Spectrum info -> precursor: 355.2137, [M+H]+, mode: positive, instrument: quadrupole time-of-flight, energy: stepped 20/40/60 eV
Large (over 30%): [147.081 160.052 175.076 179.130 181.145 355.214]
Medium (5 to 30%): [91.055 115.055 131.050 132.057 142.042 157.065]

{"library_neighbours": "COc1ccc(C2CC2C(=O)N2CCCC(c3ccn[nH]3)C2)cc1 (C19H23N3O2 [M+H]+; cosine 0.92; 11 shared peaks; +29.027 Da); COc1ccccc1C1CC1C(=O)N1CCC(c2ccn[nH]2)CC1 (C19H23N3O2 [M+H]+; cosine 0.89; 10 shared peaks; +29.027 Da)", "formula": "C20H26N4O2", "smiles": "CCc1nc(C2CCN(C(=O)C3CC3c3ccc(OC)cc3)CC2)n[nH]1"}
